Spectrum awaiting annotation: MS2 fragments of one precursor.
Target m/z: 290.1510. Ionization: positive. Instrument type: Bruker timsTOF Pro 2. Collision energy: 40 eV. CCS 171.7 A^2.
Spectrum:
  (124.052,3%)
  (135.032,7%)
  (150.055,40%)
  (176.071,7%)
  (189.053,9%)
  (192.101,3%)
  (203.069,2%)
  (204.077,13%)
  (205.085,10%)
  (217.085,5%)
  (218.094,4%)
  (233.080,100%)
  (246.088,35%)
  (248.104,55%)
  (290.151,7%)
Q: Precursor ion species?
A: [M+H]+
Q: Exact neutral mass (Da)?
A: 289.1426
Q: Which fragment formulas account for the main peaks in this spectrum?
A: 248.104 C12H14N3O3+; 246.088 C12H12N3O3+; 233.080 C11H11N3O3+
Q: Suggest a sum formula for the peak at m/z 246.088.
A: C12H12N3O3+
Q: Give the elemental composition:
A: C15H19N3O3
Q: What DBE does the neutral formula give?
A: 8
Q: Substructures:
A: methoxy, benzene ring
Q: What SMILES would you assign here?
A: O(CCC)c1ccc(-c2nnc3n2CCOC3)cc1OC
